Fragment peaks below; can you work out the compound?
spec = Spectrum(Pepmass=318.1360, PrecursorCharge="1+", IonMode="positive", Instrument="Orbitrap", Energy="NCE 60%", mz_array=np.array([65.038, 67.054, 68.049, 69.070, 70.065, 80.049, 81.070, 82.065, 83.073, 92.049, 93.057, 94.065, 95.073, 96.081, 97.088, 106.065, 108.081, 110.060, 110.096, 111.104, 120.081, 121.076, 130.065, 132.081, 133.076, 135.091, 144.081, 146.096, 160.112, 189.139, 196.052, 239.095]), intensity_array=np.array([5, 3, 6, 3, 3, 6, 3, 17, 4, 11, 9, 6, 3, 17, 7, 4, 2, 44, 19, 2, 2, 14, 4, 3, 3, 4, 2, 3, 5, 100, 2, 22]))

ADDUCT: [M+H]+
FORMULA: C17H20ClN3O
SMILES: Clc1cnccc1OCC1CCN(Cc2ccccn2)CC1
